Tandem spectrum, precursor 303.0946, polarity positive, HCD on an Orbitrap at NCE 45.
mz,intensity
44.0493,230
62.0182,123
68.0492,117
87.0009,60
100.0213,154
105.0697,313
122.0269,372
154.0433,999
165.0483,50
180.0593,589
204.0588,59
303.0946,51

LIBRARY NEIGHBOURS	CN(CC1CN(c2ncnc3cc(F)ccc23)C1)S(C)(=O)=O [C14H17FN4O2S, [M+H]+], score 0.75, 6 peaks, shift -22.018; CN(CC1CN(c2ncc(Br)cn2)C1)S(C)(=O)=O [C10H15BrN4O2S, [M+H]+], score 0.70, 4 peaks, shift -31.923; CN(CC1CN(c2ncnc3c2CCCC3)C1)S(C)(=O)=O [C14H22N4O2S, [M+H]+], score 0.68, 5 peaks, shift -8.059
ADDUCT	[M+H]+
FORMULA	C11H18N4O2S2
RDBE	5
GROUPS	sulfonamide
SMILES	CN(CC1CN(c2nc(C3CC3)ns2)C1)S(C)(=O)=O
